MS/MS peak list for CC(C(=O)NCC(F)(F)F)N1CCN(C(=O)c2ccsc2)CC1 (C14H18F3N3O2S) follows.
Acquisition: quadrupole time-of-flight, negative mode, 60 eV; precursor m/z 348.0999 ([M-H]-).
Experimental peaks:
-----
65.9996 (8)
68.9962 (35)
81.0472 (10)
82.9967 (100)
86.0053 (9)
86.0085 (4)
96.0458 (7)
103.9956 (8)
107.0602 (7)
108.0446 (19)
109.0414 (7)
112.0195 (5)
119.0223 (4)
135.0559 (10)
152.0194 (5)
191.0287 (5)
-----
Ion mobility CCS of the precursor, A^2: 180.1
